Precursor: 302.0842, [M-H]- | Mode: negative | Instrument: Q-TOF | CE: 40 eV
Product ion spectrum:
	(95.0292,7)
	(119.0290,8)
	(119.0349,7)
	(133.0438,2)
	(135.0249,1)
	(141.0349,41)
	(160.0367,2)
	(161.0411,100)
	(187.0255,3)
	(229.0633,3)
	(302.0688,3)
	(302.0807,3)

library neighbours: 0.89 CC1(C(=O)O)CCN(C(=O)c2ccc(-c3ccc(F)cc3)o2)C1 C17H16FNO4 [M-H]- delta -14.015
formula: C16H14FNO4
precursor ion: C16H13FNO4-
smiles: O=C(NCC1(C(=O)O)CC1)c1ccc(-c2ccc(F)cc2)o1
